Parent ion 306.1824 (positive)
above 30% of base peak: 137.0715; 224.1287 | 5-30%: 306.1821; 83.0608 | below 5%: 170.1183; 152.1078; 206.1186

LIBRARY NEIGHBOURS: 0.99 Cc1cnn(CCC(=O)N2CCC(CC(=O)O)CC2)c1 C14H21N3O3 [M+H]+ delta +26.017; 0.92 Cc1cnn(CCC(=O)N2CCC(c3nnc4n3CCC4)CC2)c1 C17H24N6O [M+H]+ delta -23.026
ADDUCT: [M+H]+
FORMULA: C16H23N3O3
FRAGMENTS: 224.1287 C12H18NO3+, 170.1183 C9H16NO2+, 152.1078 C9H14NO+, 137.0715 C7H9N2O+, 83.0608 C4H7N2+
GROUPS: carboxylic acid; amide; piperidine; pyrazole
SMILES: Cc1cnn(CCC(=O)N2CCC(C(=O)O)C3CCCC32)c1
INSTRUMENT: Bruker timsTOF Pro 2
COLLISION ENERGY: 20 eV
